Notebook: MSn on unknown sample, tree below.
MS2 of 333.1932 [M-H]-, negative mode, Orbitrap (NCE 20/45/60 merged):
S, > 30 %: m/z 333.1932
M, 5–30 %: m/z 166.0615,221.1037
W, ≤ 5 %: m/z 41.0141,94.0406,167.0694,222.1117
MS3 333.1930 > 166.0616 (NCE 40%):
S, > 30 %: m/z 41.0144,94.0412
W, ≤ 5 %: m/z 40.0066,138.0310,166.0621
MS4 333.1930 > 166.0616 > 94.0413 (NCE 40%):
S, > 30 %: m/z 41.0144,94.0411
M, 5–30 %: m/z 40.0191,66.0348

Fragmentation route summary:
C17H25N4O3- -(C10H17NO)-> C7H8N3O2- -(C3H4O2)-> C4H4N3-
FORMULA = C17H26N4O3
SMILES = C=CC(C)(CC)C(=O)N1CCC(c2nc(C(=O)OCC)n[nH]2)CC1
